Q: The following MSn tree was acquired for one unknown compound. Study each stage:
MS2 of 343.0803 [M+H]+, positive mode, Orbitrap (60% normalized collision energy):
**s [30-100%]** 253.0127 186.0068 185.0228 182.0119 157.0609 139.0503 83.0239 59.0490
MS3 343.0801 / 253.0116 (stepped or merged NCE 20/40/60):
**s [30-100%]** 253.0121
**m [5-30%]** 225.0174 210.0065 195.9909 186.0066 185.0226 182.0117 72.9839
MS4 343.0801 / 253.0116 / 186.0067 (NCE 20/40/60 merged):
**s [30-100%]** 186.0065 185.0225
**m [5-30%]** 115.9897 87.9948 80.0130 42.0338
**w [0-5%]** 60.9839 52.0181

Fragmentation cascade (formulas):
C13H16ClN4O5+, minus C4H10O2 gives C9H6ClN4O3+
formula	C13H15ClN4O5
smiles	n1(-c2nc(OC)cc(OC)n2)ncc(OCCOC)c(Cl)c1=O
